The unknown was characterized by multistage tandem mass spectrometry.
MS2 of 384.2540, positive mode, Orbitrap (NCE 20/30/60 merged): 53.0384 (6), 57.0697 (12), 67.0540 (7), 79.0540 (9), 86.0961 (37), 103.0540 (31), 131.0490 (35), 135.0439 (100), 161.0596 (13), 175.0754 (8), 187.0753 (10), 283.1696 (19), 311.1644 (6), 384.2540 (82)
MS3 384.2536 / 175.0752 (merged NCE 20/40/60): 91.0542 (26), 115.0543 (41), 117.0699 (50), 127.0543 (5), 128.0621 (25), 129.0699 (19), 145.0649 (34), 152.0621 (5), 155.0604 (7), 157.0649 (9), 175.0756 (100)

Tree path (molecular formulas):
C24H34NO3+, minus C13H23NO gives C11H11O2+
Precursor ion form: [M+H]+. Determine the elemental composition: C24H33NO3. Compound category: Benzodioxoles. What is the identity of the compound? guineensine. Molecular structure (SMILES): CC(C)CNC(=O)C=CC=CCCCCCCC=Cc1ccc2c(c1)OCO2. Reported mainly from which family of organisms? Piperaceae.
